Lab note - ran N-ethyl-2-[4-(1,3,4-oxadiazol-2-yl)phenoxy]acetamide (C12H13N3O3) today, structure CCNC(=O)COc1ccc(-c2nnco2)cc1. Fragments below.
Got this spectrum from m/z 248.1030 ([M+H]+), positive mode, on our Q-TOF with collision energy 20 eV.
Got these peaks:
248.104:92 "C12H14N3O3+"
206.082:24
203.046:9 "C10H7N2O3+"
175.051:25 "C9H7N2O2+"
163.051:100 "C8H7N2O2+"
121.029:9
87.068:4 "C4H9NO+"
86.060:7 "C4H8NO+"
